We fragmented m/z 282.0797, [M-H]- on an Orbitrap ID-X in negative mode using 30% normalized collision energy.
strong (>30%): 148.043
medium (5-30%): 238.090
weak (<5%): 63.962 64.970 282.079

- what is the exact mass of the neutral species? 283.0878
- what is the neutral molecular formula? C13H17NO4S
- Structure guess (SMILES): Cc1ccc(C(=O)O)cc1S(=O)(=O)N1CCCCC1
